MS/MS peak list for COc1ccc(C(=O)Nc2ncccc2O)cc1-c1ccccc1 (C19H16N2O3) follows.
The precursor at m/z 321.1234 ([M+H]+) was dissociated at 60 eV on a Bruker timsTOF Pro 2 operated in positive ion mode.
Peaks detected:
intense (over 30%): m/z 139.055 140.062 168.058
moderate (5 to 30%): m/z 115.055 127.055 128.062 129.070 152.062 153.070 155.086 165.070 211.076
faint (up to 5%): m/z 77.039 151.055 183.081 195.045
Collision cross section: 182.1
